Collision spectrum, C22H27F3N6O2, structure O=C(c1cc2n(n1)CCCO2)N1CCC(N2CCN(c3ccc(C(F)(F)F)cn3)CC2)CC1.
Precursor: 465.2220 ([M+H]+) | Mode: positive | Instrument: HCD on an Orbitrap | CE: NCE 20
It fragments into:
(151.0507 21) C7H7N2O2+
(169.0608 34)
(234.1241 124) C12H16N3O2+
(382.1489 108)
(425.2098 423) C22H26FN6O2+
(465.2221 999) C22H28F3N6O2+
